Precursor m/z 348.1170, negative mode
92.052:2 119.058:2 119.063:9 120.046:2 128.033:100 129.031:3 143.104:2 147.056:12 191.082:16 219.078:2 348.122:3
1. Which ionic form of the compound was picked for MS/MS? [M-H]-
2. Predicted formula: C17H17F2N3O3
3. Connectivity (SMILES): COCC(=O)Nc1cccc(NCC(=O)Nc2ccc(F)c(F)c2)c1
4. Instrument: Bruker timsTOF Pro 2
5. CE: 40 eV
6. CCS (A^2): 188.8
